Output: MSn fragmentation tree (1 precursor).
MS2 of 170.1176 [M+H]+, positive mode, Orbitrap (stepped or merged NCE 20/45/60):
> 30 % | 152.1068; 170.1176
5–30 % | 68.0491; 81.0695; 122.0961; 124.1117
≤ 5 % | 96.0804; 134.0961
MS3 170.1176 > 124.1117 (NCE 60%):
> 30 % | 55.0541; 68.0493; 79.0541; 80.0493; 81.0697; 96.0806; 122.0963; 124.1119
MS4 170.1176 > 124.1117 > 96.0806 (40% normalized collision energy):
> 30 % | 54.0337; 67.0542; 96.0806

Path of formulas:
C9H16NO2+ -(CH2O2)-> C8H14N+ -(C2H4)-> C6H10N+
formula	C9H15NO2
smiles	O=C(O)C1CC2CCCCN2C1
